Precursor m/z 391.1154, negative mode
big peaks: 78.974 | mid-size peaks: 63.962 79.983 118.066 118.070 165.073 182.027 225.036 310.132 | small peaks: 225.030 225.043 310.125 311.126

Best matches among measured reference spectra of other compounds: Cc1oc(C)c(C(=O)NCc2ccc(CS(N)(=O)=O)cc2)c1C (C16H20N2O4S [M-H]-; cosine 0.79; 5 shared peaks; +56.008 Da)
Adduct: [M-H]-
Possible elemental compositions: C19H24N2O3S2 (-0.4 ppm), C18H20N2O8 (+1.8 ppm), C19H18F6O2 (+4.0 ppm); 160 CHNOPSFCl formulas within 10 ppm
Which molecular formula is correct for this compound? C19H24N2O3S2
Structure, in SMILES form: NS(=O)(=O)Cc1ccc(CNC(=O)c2cc3c(s2)CCCCCC3)cc1
Which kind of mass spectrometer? Bruker timsTOF Pro 2
CE: 40 eV
CCS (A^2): 205.9
